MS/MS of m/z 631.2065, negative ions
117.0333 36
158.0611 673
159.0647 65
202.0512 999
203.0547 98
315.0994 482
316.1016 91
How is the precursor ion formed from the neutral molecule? [2M-H]-
What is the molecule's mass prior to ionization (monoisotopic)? 316.1059
MolecularFormula: C16H16N2O5
Can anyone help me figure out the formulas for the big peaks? 315.0994 C16H15N2O5-; 158.0611 C10H8NO-
double_bond_equivalents: 10
Any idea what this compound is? 4-(4-methyl-2-phenyl-1,3-oxazole-5-carbonyl)morpholine-3-carboxylic acid
In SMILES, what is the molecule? c1(-c2ccccc2)nc(C)c(C(=O)N2CCOCC2C(=O)O)o1
Which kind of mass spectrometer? Bruker timsTOF Pro 2
Energy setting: 40 eV
Collision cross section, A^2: 231.9
